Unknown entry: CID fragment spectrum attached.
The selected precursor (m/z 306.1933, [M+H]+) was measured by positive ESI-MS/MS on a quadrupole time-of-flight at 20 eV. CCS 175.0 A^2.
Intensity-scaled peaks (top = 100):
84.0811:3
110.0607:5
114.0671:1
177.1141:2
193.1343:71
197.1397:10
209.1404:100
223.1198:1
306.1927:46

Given [M+H]+, one obtains M = 306.1933 - 1.0073 = 305.1860 Da.
11 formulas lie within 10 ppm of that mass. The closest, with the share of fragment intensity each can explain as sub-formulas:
C12H24FN5O3 -1.0 ppm, 100%
C15H23N5O2 +2.8 ppm, 100%
C10H24ClN9 +5.6 ppm, 96%
C10H21F2N9 -9.1 ppm, 95%
Tie-break: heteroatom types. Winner C15H23N5O2 (+2.8 ppm, RDBE 7); runner-up C12H24FN5O3 needs more element kinds.
So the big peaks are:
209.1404 C10H17N4O+, loss of C5H7NO
197.1397 C9H17N4O+, loss of C6H7NO
193.1343 C11H17N2O+, loss of C4H7N3O
110.0607 C6H8NO+, loss of C9H16N4O
84.0811 C5H10N+, loss of C10H14N4O2; tetrahydropyridinium (piperidine type)
Answer: C15H23N5O2, COCc1n[nH]c(C2CCCCN2Cc2nc(C)c(C)o2)n1
